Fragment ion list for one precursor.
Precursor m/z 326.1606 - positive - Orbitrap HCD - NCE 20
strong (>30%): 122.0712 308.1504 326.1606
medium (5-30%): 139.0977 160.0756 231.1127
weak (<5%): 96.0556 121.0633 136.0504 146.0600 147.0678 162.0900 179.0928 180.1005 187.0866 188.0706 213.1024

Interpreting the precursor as [M+H]+ gives M = 326.1606 - 1.0073, i.e. 325.1533 Da.
The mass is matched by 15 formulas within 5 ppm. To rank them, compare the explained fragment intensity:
C17H19N5O2 -1.7 ppm, 100%
C9H21ClFN9O -2.6 ppm, 78%
C12H19F4N5O +2.3 ppm, 73%
C9H23N7O4S +0.3 ppm, 68%
We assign C17H19N5O2, which fits the MS/MS peaks best (-1.7 ppm; RDBE = 11).
Diagnostic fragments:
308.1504 C17H18N5O+, loss of water (H2O)
231.1127 C13H15N2O2+, loss of C4H5N3
160.0756 C10H10NO+, loss of C7H10N4O
139.0977 C6H11N4+, loss of C11H9NO2
122.0712 C6H8N3+, loss of C11H12N2O2
Each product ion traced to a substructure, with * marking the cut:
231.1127 *CCNC(=O)COc1cccc2c1ccn2C
160.0756 *COc1cccc2c1ccn2C
139.0977 *NCCNc1ncccn1
122.0712 *CCNc1ncccn1
State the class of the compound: Indoles and derivatives / N-alkylindoles
We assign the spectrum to 2-[(1-methyl-1H-indol-4-yl)oxy]-N-[2-(2-pyrimidinylamino)ethyl]acetamide, formula C17H19N5O2, SMILES Cn1ccc2c(OCC(=O)NCCNc3ncccn3)cccc21.
